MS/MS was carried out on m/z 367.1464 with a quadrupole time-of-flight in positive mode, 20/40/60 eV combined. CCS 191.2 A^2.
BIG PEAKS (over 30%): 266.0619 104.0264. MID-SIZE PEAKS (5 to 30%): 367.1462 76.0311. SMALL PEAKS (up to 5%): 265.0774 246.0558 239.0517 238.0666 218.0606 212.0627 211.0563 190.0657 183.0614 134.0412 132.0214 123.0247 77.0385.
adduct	[M+H]+
precursor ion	C21H20FN2O3+
fragments	266.0619 C16H9FNO2+; 76.0311 C6H4+
formula	C21H19FN2O3
rdbe	13
groups	amide, benzene ring, aryl fluoride
smiles	O=C(NC1CCOCC1)c1ccccc1-c1ncc(-c2ccccc2F)o1
